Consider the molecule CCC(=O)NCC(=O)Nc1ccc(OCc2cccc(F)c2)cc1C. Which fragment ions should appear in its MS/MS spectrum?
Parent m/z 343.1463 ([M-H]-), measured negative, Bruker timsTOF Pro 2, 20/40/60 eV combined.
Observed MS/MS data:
92.051 11
120.046 26
121.054 39
148.041 95
234.101 100
Collision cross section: 195.6
